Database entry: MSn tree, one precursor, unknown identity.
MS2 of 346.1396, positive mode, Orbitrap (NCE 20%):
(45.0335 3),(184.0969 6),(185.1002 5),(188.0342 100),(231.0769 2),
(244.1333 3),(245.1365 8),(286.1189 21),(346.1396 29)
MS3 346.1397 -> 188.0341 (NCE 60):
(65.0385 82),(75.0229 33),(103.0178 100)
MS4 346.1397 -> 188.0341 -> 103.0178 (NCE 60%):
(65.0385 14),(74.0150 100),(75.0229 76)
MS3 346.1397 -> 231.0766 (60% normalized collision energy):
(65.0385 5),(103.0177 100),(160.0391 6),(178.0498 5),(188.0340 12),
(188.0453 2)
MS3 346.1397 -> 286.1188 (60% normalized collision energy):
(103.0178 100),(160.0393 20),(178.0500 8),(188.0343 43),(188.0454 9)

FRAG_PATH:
C17H20N3O5+ -(C7H14N2O2)-> C10H6NO3+ -(C3H3NO2)-> C7H3O+
C17H20N3O5+ -(C5H9NO2)-> C12H11N2O3+
C17H20N3O5+ -(C2H4O2)-> C15H16N3O3+
How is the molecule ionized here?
[M+H]+
Formula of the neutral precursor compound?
C17H19N3O5
Proposed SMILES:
COCC(=O)N1CCN(C(=O)c2ccc3c(c2)C(=O)N(C)C3=O)CC1
